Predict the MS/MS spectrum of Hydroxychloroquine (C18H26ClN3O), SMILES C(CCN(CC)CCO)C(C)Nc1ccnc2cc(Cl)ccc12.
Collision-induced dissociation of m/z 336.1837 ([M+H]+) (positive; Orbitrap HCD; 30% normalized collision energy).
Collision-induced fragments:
m/z (Th), RA (%), Ion
102.091, 5, C5H12NO+
158.154, 30, C9H20NO+
164.026, 2, C9H7ClN+
179.037, 4, C9H8ClN2+
191.037, 2, C10H8ClN2+
247.099, 100, C14H16ClN2+
336.183, 8, C18H27ClN3O+
